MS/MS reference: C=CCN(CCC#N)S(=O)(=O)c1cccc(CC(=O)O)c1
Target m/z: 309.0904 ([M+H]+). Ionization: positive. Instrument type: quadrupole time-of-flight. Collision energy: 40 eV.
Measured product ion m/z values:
strong (>30%): 77.0394 [C6H5+] 79.0551 [C6H7+] 89.0393 [C7H5+] 91.0548 [C7H7+] 130.0653 131.0763 135.0443 [C8H7O2+] 194.0273 [C9H8NO2S+]
medium (5-30%): 117.0334 [C8H5O+] 129.0707 144.0820 163.0504
CCS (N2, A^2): 163.4
